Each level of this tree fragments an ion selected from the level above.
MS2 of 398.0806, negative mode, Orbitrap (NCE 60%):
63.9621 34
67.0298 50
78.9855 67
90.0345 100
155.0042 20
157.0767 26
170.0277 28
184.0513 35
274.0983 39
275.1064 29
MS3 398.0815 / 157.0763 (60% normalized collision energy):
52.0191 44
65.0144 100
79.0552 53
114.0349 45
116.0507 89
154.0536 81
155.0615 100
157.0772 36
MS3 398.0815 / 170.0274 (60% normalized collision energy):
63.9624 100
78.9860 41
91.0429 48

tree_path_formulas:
C19H16N3O5S-, minus C9H7NO5S gives C10H9N2-
C19H16N3O5S-, minus C12H8N2O3 gives C7H8NO2S-
{"adduct": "[M-H]-", "formula": "C19H17N3O5S", "smiles": "c1cc(Cn2cccn2)ccc1C(=O)Nc1cc(C(=O)O)cc(S(C)(=O)=O)c1"}
